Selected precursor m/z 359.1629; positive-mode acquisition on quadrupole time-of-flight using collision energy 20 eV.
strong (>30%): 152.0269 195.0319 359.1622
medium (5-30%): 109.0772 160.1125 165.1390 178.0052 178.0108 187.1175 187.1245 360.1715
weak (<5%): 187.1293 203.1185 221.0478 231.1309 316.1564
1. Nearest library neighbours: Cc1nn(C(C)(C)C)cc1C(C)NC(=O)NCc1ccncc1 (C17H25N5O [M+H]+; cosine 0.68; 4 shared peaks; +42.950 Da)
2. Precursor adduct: [M+Na]+
3. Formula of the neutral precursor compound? C15H24N6OS
4. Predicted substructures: urea, pyrazole
5. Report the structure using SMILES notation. Cc1nn(C(C)(C)C)cc1C(C)NC(=O)Nc1nnc(CC)s1
